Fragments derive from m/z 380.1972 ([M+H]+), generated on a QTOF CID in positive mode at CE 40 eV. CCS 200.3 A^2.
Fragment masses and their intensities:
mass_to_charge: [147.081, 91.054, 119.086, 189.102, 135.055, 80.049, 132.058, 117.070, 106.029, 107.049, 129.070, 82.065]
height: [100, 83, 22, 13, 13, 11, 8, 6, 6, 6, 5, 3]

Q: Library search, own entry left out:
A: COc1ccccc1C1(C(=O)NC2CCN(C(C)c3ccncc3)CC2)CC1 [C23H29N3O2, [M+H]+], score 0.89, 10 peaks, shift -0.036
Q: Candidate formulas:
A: C22H25N3O3 (+0.9 ppm), C15H31ClN5O2P (-1.2 ppm), C12H26FN9O2S (-3.9 ppm); 58 CHNOPSFCl formulas within 10 ppm
Q: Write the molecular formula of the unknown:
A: C22H25N3O3
Q: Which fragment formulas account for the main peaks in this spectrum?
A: 189.102 C11H13N2O+; 147.081 C10H11O+; 135.055 C7H7N2O+; 119.086 C9H11+; 117.070 C9H9+; 106.029 C6H4NO+; 91.054 C7H7+; 80.049 C5H6N+
Q: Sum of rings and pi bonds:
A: 12
Q: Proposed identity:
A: 1-(2-methoxyphenyl)-N-[1-(pyridine-4-carbonyl)piperidin-4-yl]cyclopropane-1-carboxamide
Q: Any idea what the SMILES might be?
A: N1(C(=O)c2ccncc2)CCC(NC(=O)C2(c3ccccc3OC)CC2)CC1
